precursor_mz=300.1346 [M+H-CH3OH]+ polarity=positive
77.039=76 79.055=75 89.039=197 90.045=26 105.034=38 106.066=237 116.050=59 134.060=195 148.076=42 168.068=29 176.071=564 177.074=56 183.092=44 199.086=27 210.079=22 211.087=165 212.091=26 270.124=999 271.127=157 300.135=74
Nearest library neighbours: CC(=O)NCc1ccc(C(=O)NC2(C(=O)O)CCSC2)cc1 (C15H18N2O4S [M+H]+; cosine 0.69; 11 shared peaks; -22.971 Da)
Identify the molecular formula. C17H21N3O4
Annotate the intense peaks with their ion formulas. 270.124 C15H16N3O2+; 211.087 C13H11N2O+; 134.060 C8H8NO+; 116.050 C8H6N+; 106.066 C7H8N+; 89.039 C7H5+; 79.055 C6H7+; 77.039 C6H5+
Structure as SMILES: COC1(c2noc(-c3ccc(CNC(C)=O)cc3)n2)CCOCC1
Name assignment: N-({4-[3-(4-methoxyoxan-4-yl)-1,2,4-oxadiazol-5-yl]phenyl}methyl)acetamide
Instrument: Bruker timsTOF Pro 2
Collision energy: stepped 20/40/60 eV
Collision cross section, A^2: 173.7
